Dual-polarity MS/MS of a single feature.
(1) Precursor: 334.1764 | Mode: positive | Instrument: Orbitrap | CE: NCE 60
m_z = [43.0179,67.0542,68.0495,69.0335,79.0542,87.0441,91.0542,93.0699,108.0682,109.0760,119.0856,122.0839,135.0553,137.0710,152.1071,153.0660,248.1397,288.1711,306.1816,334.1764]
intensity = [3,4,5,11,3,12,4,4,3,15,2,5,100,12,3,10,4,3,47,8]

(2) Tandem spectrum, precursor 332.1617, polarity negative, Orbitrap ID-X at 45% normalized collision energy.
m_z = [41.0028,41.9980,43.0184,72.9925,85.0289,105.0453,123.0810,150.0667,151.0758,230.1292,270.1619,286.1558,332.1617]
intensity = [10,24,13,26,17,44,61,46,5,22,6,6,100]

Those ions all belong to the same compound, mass 333.1691 from 334.1764 as [M+H]+; 333.1690 from 332.1617 as [M-H]-.
- Molecular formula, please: C17H23N3O4
- Which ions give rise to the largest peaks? from the [M+H]+ precursor, 306.1816 C16H24N3O3+; 137.0710 C7H9N2O+; 135.0553 C7H7N2O+; 109.0760 C6H9N2+; 87.0441 C4H7O2+
- What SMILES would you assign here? O=C(O)C1CCC(C2CCN(C(=O)c3cnc4n3CCC4)CC2)O1
